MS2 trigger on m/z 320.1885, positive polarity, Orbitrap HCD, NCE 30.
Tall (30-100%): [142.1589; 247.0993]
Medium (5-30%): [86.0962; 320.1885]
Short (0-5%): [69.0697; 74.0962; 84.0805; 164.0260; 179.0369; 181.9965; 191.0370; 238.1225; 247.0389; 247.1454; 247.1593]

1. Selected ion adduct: [M+H]+
2. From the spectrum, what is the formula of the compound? C18H26ClN3
3. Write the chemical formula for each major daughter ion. 247.0993 C14H16ClN2+; 179.0369 C9H8ClN2+; 164.0260 C9H7ClN+; 142.1589 C9H20N+; 86.0962 C5H12N+
4. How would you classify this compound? Organoheterocyclic compounds > Quinolines and derivatives > Aminoquinolines and derivatives
5. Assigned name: Chloroquine
6. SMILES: CCN(CC)CCCC(C)Nc1ccnc2cc(Cl)ccc12
